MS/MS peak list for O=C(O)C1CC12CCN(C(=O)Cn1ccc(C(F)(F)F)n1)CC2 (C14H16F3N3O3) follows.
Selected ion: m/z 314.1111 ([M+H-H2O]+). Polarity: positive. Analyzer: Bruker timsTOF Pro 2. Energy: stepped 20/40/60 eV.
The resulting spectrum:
77.0388,56 "C6H5+"
79.0549,20
91.0541,33 "C7H7+"
93.0702,41 "C7H9+"
109.0646,44 "C7H9O+"
121.0652,66 "C8H9O+"
149.0323,100 "C5H4F3N2+"
178.0859,43 "C10H12NO2+"
194.0544,32 "C6H7F3N3O+"
206.0533,48 "C7H7F3N3O+"
294.1053,27 "C14H14F2N3O2+"
314.1117,64 "C14H15F3N3O2+"
